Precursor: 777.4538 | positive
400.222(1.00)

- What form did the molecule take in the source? [2M+Na]+
- Neutral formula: C20H31N3O4
- Major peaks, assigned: 400.222 C20H31N3NaO4+
- Functional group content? amide, imidazole
- Proposed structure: CCn1cnc2c1CCN(C(=O)CCOCC1CCCO1)C21CCOCC1
- Instrument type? Bruker timsTOF Pro 2
- Collision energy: 40 eV
- CCS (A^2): 269.5
